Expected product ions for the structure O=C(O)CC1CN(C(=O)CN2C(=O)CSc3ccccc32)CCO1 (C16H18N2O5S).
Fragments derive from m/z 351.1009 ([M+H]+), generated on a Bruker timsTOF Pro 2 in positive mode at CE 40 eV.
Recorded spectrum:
Minor, up to 5% | 106.0656 [C7H8N+], 151.0341, 152.0251, 178.0314 [C9H8NOS+], 206.0270 [C10H8NO2S+]
Moderate, 5 to 30% | 117.0584 [C8H7N+], 178.0278
Major, over 30% | 150.0374 [C8H8NS+]
Collision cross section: 257.7
